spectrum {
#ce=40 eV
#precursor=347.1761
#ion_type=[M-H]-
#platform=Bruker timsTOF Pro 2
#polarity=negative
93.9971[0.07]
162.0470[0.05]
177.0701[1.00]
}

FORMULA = C14H28N4O4S
FRAGMENTS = 177.0701 C6H13N2O2S-, 162.0470 C5H10N2O2S-, 93.9971 CH4NO2S-
SMILES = CC(CN1CCOCC1)NC(=O)N1CCCC(NS(C)(=O)=O)C1
